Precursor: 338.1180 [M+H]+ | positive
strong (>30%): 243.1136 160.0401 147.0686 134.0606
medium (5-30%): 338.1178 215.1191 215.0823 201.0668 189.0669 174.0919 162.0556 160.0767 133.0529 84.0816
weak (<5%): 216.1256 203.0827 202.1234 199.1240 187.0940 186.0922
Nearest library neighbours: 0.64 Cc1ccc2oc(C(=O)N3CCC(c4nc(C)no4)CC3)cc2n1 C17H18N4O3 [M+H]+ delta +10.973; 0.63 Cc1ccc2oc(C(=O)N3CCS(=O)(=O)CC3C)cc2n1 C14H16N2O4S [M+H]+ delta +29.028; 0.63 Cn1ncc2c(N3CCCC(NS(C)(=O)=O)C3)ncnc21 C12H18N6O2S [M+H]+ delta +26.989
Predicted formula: C15H19N3O4S
Informative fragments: 84.0816 = tetrahydropyridinium (piperidine type)
Substructures: amide; sulfonamide; pyridine; piperidine; furan
Compound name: N-methyl-1-{5-methylfuro[3,2-b]pyridine-2-carbonyl}piperidine-3-sulfonamide
Give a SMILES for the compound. O=S(=O)(NC)C1CCCN(C(=O)c2cc3nc(C)ccc3o2)C1
Instrument: Bruker timsTOF Pro 2
CE: 40 eV
Collision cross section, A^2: 175.6
